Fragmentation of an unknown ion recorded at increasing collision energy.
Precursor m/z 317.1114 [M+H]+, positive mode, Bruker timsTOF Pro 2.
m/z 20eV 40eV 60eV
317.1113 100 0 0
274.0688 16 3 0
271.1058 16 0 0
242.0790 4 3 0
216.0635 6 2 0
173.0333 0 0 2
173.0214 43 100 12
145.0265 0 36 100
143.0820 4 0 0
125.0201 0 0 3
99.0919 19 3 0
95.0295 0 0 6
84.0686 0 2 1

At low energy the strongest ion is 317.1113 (C14H16F3N2O3+), but at high energy 145.0265 (C7H4F3+) outgrows it.
Q: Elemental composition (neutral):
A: C14H15F3N2O3
Q: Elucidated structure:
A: O=C(O)CN1CCN(C(=O)c2cccc(C(F)(F)F)c2)CC1
